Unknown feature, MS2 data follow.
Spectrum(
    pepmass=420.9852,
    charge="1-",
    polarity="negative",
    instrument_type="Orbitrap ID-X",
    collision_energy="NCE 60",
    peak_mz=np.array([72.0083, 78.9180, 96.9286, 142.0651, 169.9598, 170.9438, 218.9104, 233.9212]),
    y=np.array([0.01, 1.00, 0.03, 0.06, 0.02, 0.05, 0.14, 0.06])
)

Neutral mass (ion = [M-H]-): 420.9852 + 1.0073 = 421.9925 Da.
Elemental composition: C17H15BrN2O4S, -2.6 ppm, RDBE 11.
Fragment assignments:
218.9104 C6H4BrO2S-, loss of C11H10N2O2
142.0651 C10H8N-, loss of C7H6BrNO4S
78.9180 Br-, loss of C17H14N2O4S; bromide
Answer: C17H15BrN2O4S, O=C(O)C(Cc1c[nH]c2ccccc12)NS(=O)(=O)c1ccc(Br)cc1
